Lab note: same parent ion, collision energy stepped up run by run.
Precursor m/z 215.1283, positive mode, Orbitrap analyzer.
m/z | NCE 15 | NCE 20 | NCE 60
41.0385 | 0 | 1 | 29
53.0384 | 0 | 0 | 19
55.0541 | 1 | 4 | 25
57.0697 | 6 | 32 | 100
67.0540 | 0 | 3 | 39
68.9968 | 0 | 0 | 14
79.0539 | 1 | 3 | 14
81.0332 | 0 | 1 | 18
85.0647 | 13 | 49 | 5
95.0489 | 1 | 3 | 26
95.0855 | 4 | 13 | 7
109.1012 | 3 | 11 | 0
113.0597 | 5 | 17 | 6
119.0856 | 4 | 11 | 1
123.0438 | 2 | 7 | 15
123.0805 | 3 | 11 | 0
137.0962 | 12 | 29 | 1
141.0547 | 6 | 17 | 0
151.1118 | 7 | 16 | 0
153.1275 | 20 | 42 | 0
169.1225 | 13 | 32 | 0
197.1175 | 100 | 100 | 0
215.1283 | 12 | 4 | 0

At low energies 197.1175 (C11H17O3+) dominates the spectrum; 57.0697 (C4H9+) does so at high energies.
ADDUCT: [M+H]+
FORMULA: C11H18O4
SMILES: CCCCC(O)C1CC(OC)=CC(=O)O1
NAME: Pestalotin
